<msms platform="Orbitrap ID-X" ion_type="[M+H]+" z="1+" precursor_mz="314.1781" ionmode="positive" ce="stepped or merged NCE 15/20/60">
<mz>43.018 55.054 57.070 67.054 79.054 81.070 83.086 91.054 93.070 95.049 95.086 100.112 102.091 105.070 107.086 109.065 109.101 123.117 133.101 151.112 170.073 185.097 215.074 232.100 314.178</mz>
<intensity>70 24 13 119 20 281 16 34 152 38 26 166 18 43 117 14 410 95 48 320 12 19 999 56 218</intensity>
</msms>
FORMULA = C16H27NO3S
SMILES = CC1(C)C2CCC1(CS(=O)(=O)NC1CCCCC1)C(=O)C2
NAME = N-cyclohexyl(7,7-dimethyl-2-oxobicyclo[2.2.1]hept-1-yl)methanesulfonamide
